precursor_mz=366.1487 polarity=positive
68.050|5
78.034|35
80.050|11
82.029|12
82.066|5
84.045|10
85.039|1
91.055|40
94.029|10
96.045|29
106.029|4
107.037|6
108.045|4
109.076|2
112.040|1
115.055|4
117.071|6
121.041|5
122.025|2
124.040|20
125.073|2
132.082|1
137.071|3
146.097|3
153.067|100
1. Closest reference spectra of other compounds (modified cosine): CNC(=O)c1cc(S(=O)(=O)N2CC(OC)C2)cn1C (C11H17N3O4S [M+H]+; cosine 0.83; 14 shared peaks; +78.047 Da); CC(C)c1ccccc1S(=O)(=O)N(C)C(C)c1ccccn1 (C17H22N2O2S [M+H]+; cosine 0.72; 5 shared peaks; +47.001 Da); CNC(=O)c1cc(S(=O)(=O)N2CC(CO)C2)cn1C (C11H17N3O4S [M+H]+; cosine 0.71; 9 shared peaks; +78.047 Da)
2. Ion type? [M+H]+
3. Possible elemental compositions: C17H23N3O4S (+1.4 ppm), C16H28ClNO4S (-3.7 ppm), C16H26F2NO2PS (+6.7 ppm), C16H22F3NO5 (-9.8 ppm); 83 CHNOPSFCl formulas within 10 ppm
4. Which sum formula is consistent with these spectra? C17H23N3O4S
5. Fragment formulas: 121.041 C6H5N2O+, 117.071 C9H9+, 107.037 C6H5NO+, 91.055 C7H7+, 84.045 C4H6NO+, 82.066 C5H8N+, 80.050 C5H6N+, 78.034 C5H4N+
6. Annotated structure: c1c(S(=O)(=O)N(C)CC(O)Cc2ccccc2)cc(C(=O)NC)n1C
7. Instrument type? Bruker timsTOF Pro 2
8. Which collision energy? 60 eV
9. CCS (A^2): 183.8
